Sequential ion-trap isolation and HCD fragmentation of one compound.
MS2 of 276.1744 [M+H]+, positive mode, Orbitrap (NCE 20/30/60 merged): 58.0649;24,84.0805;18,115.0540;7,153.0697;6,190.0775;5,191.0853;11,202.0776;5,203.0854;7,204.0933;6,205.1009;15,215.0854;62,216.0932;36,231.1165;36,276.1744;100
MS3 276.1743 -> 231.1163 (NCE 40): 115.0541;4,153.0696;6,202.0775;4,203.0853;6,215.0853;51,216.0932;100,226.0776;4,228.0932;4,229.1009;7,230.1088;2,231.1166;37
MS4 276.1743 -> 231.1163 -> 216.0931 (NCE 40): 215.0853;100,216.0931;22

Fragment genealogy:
C20H22N+ -(C2H7N)-> C18H15+ -(CH3)-> C17H12+
formula	C20H21N
class	Benzenoids / Dibenzocycloheptenes
name	cyclobenzaprine
smiles	CN(C)CCC=C1c2ccccc2C=Cc2ccccc21
